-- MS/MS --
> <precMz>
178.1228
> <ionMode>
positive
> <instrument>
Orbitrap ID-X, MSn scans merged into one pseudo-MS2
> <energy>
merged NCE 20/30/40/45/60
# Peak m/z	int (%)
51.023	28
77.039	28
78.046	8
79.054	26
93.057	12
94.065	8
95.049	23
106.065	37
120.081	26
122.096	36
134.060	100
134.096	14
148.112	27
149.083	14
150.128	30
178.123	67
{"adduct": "[M+H]+", "formula": "C11H15NO", "class": "Benzoyl derivatives", "name": "4-(Diethylamino)benzaldehyde", "smiles": "CCN(CC)c1ccc(C=O)cc1"}
